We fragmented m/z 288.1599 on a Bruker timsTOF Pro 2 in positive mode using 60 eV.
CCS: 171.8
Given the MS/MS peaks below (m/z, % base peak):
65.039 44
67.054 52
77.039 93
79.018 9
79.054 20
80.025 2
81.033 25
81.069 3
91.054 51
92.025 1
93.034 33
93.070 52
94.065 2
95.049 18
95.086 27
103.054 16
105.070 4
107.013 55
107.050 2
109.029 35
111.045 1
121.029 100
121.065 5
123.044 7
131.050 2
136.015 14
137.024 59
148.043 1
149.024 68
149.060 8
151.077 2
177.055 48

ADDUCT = [M+H]+
FORMULA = C17H21NO3
SMILES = O=C(NCC1CC=CCC1)c1ccc2c(c1)OCCCO2
NAME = N-[(cyclohex-3-en-1-yl)methyl]-3,4-dihydro-2H-1,5-benzodioxepine-7-carboxamide
